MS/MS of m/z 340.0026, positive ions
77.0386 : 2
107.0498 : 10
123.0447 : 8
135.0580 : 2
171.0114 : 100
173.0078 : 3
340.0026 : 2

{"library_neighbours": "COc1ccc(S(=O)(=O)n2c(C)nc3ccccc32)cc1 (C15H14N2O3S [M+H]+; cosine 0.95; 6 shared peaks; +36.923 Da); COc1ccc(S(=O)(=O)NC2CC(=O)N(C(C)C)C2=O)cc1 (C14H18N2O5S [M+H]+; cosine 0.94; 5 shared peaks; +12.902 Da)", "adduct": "[M+H]+", "candidate_formulas": "C10H8F3N3O3S2 (-1.8 ppm), C13H7FNO7P (+2.7 ppm), C7H16Cl2N3O4PS (-6.8 ppm); 98 CHNOPSFCl formulas within 10 ppm", "formula": "C10H8F3N3O3S2", "diagnostic_ions": "77.0386 = phenyl", "name": "4-methoxy-N-[5-(trifluoromethyl)-1,3,4-thiadiazol-2-yl]benzene-1-sulfonamide", "smiles": "COc1ccc(S(=O)(=O)Nc2nnc(C(F)(F)F)s2)cc1", "instrument": "Bruker timsTOF Pro 2", "collision_energy": "20 eV", "ccs": "166.7"}
